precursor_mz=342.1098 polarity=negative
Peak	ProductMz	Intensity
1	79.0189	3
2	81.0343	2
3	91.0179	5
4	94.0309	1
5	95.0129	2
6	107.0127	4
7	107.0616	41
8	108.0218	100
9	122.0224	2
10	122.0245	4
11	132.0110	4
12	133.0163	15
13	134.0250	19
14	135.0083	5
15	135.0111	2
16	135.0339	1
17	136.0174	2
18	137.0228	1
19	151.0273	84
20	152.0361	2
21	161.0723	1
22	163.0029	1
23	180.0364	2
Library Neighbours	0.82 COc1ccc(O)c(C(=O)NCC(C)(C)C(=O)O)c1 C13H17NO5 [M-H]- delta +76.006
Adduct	[M-H]-
Formula	C17H17N3O5
Smiles	Cc1cccc(NC(=O)CCNC(=O)c2cc3c(cc2O)OCO3)n1
Instrument	Bruker timsTOF Pro 2
Collision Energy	60 eV
Ccs	183.7
